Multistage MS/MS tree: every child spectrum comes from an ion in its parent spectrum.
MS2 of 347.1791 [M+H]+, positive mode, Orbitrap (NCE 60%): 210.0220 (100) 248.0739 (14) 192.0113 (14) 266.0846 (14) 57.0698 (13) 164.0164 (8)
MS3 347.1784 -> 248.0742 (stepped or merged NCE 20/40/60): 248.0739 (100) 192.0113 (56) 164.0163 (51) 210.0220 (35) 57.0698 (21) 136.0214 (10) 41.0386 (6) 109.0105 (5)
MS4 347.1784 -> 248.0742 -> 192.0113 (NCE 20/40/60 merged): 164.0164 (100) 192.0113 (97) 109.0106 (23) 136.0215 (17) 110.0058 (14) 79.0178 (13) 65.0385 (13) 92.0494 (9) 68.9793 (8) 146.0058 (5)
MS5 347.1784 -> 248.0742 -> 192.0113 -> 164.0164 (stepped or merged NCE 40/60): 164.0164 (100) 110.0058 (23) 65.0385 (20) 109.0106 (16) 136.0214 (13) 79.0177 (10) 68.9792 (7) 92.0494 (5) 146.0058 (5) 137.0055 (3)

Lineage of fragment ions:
C19H27N2O2S+ -(C6H13N)-> C13H14NO2S+ -(C4H8)-> C9H6NO2S+ -(CO)-> C8H6NOS+
{"formula": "C19H26N2O2S", "smiles": "C(C(C)C)n1ccc2sc(C)c(C(=O)N3CCCCCC3)c2c1=O", "name": "3-(AZEPANE-1-CARBONYL)-2-METHYL-5-(2-METHYLPROPYL)-4H,5H-THIENO[3,2-C]PYRIDIN-4-ONE"}
